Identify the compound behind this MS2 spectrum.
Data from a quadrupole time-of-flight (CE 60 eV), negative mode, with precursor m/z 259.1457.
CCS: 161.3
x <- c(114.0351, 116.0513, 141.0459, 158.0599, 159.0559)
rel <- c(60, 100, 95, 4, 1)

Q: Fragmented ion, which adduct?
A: [M-H]-
Q: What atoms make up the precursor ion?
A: C15H19N2O2-
Q: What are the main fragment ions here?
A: 141.0459 C9H5N2-, 116.0513 C8H6N-, 114.0351 C8H4N-
Q: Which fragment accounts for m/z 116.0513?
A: C8H6N-
Q: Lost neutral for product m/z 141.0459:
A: C6H14O2
Q: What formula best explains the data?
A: C15H20N2O2
Q: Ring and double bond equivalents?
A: 7
Q: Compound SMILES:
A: CCC(C)(CCO)NC(=O)c1cccc2cc[nH]c12
